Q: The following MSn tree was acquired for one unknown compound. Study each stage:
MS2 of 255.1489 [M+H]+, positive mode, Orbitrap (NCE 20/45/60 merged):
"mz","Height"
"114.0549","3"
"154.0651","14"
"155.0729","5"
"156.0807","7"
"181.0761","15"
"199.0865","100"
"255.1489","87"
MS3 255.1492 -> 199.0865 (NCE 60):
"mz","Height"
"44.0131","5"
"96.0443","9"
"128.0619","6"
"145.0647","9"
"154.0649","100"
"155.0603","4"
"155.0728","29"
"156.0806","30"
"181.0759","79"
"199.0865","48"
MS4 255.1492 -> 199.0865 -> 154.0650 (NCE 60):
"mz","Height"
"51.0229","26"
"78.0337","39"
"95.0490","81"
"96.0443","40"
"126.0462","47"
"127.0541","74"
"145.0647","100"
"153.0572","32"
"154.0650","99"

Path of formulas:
C16H19N2O+ -(C4H8)-> C12H11N2O+ -(CH3NO)-> C11H8N+
Which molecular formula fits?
C16H18N2O
Proposed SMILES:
CC(C)(C)NC(=O)c1cccc(-c2ccncc2)c1
